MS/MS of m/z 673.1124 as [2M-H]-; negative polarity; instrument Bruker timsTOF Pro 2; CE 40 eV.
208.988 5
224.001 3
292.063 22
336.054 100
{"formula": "C13H14F3NO4S", "smiles": "C1CC(C(=O)O)CCN1S(=O)(=O)c1cccc(C(F)(F)F)c1", "name": "1-[3-(trifluoromethyl)benzenesulfonyl]piperidine-4-carboxylic acid"}
